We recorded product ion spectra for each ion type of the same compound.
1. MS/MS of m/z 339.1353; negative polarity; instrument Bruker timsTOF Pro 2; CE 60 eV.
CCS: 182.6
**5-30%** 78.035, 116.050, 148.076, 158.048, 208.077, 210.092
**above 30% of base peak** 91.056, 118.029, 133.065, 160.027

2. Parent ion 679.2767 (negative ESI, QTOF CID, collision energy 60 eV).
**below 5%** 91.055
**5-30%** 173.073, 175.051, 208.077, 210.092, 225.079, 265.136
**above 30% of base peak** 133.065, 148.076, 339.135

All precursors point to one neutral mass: 340.1426 from 339.1353 as [M-H]-, 340.1420 from 679.2767 as [2M-H]-.
Q: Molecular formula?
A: C19H20N2O4
Q: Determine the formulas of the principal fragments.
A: from the [2M-H]- precursor, 339.135 C19H19N2O4-; 175.051 C9H7N2O2-; 173.073 C10H9N2O-; 148.076 C9H10NO-; 133.065 C9H9O-
Q: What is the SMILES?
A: Cc1cc(C(=O)O)cc(C(=O)N(C)C2CCOC2c2cccnc2)c1
